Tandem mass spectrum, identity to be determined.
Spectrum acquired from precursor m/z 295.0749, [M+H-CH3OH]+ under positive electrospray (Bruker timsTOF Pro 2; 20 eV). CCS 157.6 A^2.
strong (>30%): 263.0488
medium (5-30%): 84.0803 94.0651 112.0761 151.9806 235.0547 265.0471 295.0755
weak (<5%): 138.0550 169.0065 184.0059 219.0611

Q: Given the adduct [M+H-CH3OH]+, what is the neutral mass? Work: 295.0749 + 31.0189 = 326.0938 Da.
Candidates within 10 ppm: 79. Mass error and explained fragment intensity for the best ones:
C14H18N2O5S +0.6 ppm, 87%
C16H15N4O2P +1.8 ppm, 77%
C8H16F5N4O2P +2.3 ppm, 79%
C9H19ClN6O3S +3.2 ppm, 82%
C11H16F2N2O7 +3.9 ppm, 78%
Assigned: C14H18N2O5S; ppm error +0.6; rings + double bonds 7.
Main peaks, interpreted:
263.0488 C12H11N2O3S+, loss of methanol (CH4O)
235.0547 C11H11N2O2S+, loss of C2H4O2
184.0059 C7H6NO3S+, loss of C6H9NO
151.9806 C6H2NO2S+, loss of C7H13NO2
112.0761 C6H10NO+, loss of C7H5NO3S
94.0651 C6H8N+, loss of C7H7NO4S
84.0803 C5H10N+, loss of C8H5NO4S; tetrahydropyridinium (piperidine type)
Which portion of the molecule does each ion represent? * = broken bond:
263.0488 *C(=O)c1sccc1NC(=O)C1CCCN(C(*)=O)C1
184.0059 *C(=O)Nc1ccsc1C(=O)OC
151.9806 *C(=O)Nc1ccsc1C(*)=O
84.0803 *C1CCCN(*)C1
So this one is methyl 3-{[2-(methoxycarbonyl)thiophen-3-yl]carbamoyl}piperidine-1-carboxylate, C14H18N2O5S, with SMILES COC(=O)c1sccc1NC(=O)C1CCCN(C(=O)OC)C1.
